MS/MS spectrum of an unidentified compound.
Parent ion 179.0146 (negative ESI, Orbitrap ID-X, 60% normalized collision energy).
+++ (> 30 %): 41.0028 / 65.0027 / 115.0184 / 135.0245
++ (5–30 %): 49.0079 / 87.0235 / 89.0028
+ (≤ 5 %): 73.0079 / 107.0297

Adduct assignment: [M-H]-. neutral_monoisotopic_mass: 180.0223. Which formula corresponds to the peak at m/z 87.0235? C7H3-. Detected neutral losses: CO2 (carbon dioxide) to 135.0245. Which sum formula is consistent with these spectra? C9H5FO3. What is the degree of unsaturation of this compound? 7. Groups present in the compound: carboxylic acid, benzene ring, furan, aryl fluoride. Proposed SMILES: c1ccc2cc(C(=O)O)oc2c1F.
